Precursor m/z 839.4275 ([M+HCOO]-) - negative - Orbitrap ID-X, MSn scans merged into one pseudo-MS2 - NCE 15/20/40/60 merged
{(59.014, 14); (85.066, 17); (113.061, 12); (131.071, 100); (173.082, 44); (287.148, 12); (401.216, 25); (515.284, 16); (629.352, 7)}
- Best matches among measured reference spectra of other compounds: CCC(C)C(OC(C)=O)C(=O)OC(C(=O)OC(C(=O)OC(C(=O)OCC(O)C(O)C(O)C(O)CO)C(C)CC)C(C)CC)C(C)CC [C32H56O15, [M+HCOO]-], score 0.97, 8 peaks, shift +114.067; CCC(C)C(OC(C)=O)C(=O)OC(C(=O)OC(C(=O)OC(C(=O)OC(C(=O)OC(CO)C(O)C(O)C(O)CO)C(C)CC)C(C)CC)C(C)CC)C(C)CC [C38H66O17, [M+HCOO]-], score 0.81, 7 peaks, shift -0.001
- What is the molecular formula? C38H66O17
- Which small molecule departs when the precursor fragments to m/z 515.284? C13H24O9
- Class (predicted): Hexacarboxylic acids and derivatives
- Structural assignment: OC(COC(=O)C(OC(=O)C(OC(=O)C(OC(=O)C(OC(=O)C(OC(C)=O)C(C)CC)C(C)CC)C(C)CC)C(C)CC)C(C)CC)C(O)C(O)C(O)CO
